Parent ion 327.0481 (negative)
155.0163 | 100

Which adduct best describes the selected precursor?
[M-H]-
Exact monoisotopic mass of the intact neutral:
328.0551
Formulas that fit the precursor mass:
C13H16N2O4S2 (+0.7 ppm), C12H14FN4O2PS (-1.6 ppm), C15H15Cl2FN2O (+2.5 ppm), C9H17Cl2F3N2O3 (-4.4 ppm); 47 CHNOPSFCl formulas within 5 ppm
From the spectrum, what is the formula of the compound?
C13H16N2O4S2
In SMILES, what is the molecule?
c1cc(S(=O)(=O)NN=C2CSC(C(=O)OC)C2)ccc1C
Which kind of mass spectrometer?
Orbitrap ID-X
Energy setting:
NCE 20%
